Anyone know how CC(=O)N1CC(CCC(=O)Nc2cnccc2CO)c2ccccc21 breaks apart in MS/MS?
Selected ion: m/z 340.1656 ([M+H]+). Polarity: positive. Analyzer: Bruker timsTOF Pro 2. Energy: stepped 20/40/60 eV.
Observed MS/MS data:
80.050[0.03] = C5H6N+
107.061[0.20] = C6H7N2+
125.071[0.34] = C6H9N2O+
130.066[1.00] = C9H8N+
132.081[0.02] = C9H10N+
172.076[0.06] = C11H10NO+
174.092[0.10] = C11H12NO+
216.103[0.02] = C13H14NO2+
280.145[0.02] = C17H18N3O+
298.156[0.02] = C17H20N3O2+
322.156[0.08] = C19H20N3O2+
340.166[0.60] = C19H22N3O3+
